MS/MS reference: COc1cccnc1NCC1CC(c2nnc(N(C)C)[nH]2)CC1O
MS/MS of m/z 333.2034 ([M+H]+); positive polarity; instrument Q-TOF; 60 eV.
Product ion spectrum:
77.0390 (9.3) "C6H5+"
78.0344 (27.8) "C5H4N+"
94.0658 (9.9) "C6H8N+"
95.0369 (15.1) "C3H3N4+"
107.0603 (13.7) "C6H7N2+"
110.0478 (14.9)
120.0559 (9.2) "C6H6N3+"
121.0396 (10.0) "C6H5N2O+"
122.0475 (9.4)
125.0826 (10.4) "C5H9N4+"
137.0718 (44.0) "C7H9N2O+"
147.0670 (10.1) "C7H7N4+"
161.0822 (37.6) "C8H9N4+"
163.0982 (51.7) "C8H11N4+"
175.0982 (100.0) "C9H11N4+"
191.1299 (18.6) "C10H15N4+"
